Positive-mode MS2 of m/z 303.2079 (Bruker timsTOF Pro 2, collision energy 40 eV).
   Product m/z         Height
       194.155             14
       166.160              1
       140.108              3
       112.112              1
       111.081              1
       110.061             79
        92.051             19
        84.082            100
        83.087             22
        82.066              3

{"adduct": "[M+H]+", "formula": "C18H26N2O2", "smiles": "c1c(C)ccnc1OC1CCN(C(=O)C(C)C2CCC2)CC1"}
